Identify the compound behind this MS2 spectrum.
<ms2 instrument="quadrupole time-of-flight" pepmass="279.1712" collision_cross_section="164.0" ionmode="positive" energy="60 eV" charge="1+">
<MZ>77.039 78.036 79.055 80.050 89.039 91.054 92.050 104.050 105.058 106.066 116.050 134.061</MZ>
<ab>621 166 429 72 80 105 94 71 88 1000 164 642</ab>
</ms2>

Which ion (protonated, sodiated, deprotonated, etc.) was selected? [M+H]+
Formula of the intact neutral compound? C15H22N2O3
Write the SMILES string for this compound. COCC1CC(OC)CN1Cc1cccc(C(N)=O)c1
